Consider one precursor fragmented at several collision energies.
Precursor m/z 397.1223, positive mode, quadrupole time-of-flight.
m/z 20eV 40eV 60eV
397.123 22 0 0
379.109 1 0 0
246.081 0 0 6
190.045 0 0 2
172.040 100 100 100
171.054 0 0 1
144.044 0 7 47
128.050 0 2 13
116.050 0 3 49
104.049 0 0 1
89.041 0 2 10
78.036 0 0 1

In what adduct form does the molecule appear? [M+H]+. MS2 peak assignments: 172.040 C10H6NO2+; 144.044 C9H6NO+; 128.050 C9H6N+; 116.050 C8H6N+. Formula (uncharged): C21H20N2O4S. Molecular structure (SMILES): O=C(Nc1cccc(S(=O)(=O)C2CCCC2)c1)c1c[nH]c2ccccc2c1=O.
